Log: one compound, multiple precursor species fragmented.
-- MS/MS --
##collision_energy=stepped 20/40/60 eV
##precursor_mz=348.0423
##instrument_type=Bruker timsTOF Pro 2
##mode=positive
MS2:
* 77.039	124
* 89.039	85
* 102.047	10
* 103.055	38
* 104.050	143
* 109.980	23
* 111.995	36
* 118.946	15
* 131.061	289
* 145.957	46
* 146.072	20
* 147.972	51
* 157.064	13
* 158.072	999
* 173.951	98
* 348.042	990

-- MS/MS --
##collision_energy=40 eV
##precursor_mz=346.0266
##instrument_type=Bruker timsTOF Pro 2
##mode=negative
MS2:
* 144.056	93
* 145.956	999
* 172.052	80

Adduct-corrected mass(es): 347.0350 from 348.0423 as [M+H]+, 347.0339 from 346.0266 as [M-H]-.
FORMULA	C15H11Cl2N5O
FRAGMENTS	from the [M-H]- precursor, 145.956 C5H2Cl2N-, 144.056 C8H6N3-
SMILES	O=C(NCc1cccc(-n2cncn2)c1)c1c(Cl)cncc1Cl
